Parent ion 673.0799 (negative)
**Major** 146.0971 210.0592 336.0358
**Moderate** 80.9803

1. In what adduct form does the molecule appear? [2M-H]-
2. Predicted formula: C15H15NO4S2
3. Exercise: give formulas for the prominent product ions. 336.0358 C15H14NO4S2-, 210.0592 C10H12NO2S-, 146.0971 C10H12N-, 80.9803 C4HS-
4. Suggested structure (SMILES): c1(C)ccc2c(c1)CCCN2S(=O)(=O)c1cc(C(=O)O)cs1
5. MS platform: Bruker timsTOF Pro 2
6. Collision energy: stepped 20/40/60 eV
7. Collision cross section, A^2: 237.7
